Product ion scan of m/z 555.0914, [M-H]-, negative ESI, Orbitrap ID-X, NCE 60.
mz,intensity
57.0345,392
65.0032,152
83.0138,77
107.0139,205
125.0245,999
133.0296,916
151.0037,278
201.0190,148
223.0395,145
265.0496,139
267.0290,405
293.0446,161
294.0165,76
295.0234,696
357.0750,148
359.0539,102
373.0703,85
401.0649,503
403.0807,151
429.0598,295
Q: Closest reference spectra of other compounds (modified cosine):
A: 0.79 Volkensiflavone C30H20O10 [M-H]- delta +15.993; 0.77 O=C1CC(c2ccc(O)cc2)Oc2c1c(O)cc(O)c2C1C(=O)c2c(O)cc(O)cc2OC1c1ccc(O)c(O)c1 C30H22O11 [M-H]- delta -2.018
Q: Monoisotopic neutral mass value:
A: 556.1006
Q: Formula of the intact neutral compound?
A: C30H20O11
Q: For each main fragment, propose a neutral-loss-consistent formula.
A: 429.0598 C24H13O8-; 401.0649 C23H13O7-; 295.0234 C16H7O6-; 267.0290 C15H7O5-; 151.0037 C7H3O4-; 133.0296 C8H5O2-; 125.0245 C6H5O3-; 107.0139 C6H3O2-
Q: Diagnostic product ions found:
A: 151.0037 = flavonoid A-ring RDA ion (1,3A-)
Q: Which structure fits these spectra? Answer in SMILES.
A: O=C1c2c(O)cc(O)cc2OC(c2ccc(O)c(O)c2)C1c1c(O)cc(O)c2c(=O)cc(-c3ccc(O)cc3)oc12
Q: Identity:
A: 3'-Hydroxy-Volkensiflavon
Q: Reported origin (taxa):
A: Garcinia nervosa
